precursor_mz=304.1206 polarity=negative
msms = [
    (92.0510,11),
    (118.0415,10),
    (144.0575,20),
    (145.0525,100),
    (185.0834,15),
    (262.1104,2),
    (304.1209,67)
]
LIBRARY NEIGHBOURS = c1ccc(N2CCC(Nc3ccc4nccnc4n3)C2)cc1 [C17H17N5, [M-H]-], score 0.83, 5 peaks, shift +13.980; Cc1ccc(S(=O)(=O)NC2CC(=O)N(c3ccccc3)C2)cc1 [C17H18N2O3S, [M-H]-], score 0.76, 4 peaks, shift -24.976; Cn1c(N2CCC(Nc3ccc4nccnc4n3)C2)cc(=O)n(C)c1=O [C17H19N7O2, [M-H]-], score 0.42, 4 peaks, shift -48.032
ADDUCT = [M-H]-
FORMULA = C17H15N5O
RDBE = 13
SMILES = O=C1CC(Nc2ccc3nccnc3n2)CN1c1ccccc1
NAME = 1-phenyl-4-({pyrido[2,3-b]pyrazin-6-yl}amino)pyrrolidin-2-one
INSTRUMENT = Bruker timsTOF Pro 2
COLLISION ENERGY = stepped 20/40/60 eV
CCS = 175.4
